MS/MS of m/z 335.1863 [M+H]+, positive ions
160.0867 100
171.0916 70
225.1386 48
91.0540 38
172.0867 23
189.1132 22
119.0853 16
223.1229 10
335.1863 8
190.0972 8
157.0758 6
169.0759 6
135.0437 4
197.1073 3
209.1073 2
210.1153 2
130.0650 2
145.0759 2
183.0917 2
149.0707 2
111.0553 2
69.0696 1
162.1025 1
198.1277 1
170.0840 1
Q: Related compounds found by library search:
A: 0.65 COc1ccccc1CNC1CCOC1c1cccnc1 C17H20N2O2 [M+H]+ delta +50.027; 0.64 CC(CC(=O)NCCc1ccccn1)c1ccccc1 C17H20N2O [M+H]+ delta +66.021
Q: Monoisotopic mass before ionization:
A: 334.1794
Q: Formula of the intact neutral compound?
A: C20H22N4O
Q: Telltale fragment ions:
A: 91.0540 = benzyl/tropylium
Q: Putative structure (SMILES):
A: c1nc2cc(C)nn2c2c1CN(C(=O)C(CC)c1ccccc1)CC2
Q: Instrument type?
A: Orbitrap ID-X
Q: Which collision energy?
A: NCE 45%
